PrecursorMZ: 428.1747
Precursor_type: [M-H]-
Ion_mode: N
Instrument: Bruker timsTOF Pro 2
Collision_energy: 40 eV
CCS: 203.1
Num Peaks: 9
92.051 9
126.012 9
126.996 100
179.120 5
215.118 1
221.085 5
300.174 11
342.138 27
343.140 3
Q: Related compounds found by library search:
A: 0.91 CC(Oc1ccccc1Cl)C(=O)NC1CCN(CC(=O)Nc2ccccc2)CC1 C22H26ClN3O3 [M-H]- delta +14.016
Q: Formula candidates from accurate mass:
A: C23H28ClN3O3 (+0.1 ppm), C14H21F6N9 (-1.0 ppm), C12H27F4N5O7 (-6.3 ppm), C17H26F2N7O2P (-7.9 ppm), C27H28NO2P (-8.8 ppm); 131 CHNOPSFCl formulas within 10 ppm
Q: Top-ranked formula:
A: C23H28ClN3O3
Q: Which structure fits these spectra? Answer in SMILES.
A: CC(C)(Oc1ccc(Cl)cc1)C(=O)NC1CCN(CC(=O)Nc2ccccc2)CC1
